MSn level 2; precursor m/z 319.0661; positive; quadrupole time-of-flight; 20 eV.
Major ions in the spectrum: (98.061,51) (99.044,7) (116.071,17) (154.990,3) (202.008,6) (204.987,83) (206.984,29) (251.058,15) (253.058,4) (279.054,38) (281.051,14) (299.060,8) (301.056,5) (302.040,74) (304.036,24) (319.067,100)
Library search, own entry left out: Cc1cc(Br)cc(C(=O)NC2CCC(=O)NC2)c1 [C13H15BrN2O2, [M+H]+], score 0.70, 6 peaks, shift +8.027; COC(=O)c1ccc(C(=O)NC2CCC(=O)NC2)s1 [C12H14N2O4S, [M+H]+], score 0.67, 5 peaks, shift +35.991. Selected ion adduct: [M+H]+. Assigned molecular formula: C13H13ClF2N2O3. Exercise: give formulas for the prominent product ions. 302.040 C13H11ClF2NO3+, 299.060 C13H13ClFN2O3+, 279.054 C13H12ClN2O3+, 251.058 C12H12ClN2O2+, 204.987 C8H4ClF2O2+, 98.061 C5H8NO+. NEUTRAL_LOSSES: H3N (ammonia) to 302.040; FH (hydrogen fluoride) to 299.060. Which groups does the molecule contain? amide, lactam, benzene ring, aryl chloride. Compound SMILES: O=C1CCC(NC(=O)c2cc(Cl)ccc2OC(F)F)CN1.
